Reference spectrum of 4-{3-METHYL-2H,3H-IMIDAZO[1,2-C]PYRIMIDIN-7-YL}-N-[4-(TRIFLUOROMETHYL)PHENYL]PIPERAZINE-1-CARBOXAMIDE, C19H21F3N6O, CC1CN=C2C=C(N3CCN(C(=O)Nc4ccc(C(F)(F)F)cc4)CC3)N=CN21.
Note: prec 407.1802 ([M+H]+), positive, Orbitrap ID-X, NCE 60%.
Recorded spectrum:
above 30% of base peak	220.156
5-30%	177.114	134.060
below 5%	136.087
